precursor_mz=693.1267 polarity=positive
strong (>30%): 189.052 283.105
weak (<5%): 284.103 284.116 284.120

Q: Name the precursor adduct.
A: [2M+H]+
Q: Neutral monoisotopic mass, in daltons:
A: 346.0599
Q: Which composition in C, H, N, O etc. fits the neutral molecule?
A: C14H13F3N2O3S
Q: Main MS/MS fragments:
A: 189.052 C9H8F3O+
Q: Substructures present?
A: sulfone, benzene ring, pyrimidine, trifluoromethyl
Q: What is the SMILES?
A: Cc1cnc(S(=O)(=O)Cc2ccc(OCC(F)(F)F)cc2)nc1
Q: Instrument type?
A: Bruker timsTOF Pro 2
Q: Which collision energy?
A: 40 eV
Q: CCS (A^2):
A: 236.6
